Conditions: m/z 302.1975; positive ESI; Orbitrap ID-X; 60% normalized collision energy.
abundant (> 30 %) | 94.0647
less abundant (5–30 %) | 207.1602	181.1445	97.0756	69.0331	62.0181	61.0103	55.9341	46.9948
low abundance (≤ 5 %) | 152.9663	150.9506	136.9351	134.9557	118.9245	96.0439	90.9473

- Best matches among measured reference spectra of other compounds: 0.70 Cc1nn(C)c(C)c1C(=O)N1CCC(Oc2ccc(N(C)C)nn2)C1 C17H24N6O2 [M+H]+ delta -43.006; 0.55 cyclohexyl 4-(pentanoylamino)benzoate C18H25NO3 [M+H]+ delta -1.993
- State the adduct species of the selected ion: [M+H]+
- Neutral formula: C16H23N5O
- MS2 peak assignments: 207.1602 C11H19N4+, 181.1445 C9H17N4+, 94.0647 C6H8N+
- What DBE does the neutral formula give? 8
- Substructures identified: amide
- Identify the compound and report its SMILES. c1cccn1C(C)C(=O)Nc1n[nH]c(CCC2CCCC2)n1
